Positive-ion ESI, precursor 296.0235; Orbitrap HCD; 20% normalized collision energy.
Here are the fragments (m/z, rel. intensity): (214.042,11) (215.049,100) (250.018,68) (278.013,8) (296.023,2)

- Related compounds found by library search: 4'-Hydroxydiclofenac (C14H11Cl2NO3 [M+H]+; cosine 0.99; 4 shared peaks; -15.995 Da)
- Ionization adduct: [M+H]+
- Possible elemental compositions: C14H11Cl2NO2 (-1.6 ppm), C13H2F5N3 (-2.3 ppm), C7H11Cl2N7S (-3.9 ppm); 30 CHNOPSFCl formulas within 5 ppm
- Which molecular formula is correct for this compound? C14H11Cl2NO2
- Peak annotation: 250.018 C13H10Cl2N+; 215.049 C13H10ClN+; 214.042 C13H9ClN+
- Count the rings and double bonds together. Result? 9
- Deduced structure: O=C(O)Cc1ccccc1Nc1c(Cl)cccc1Cl
- What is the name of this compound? diclofenac
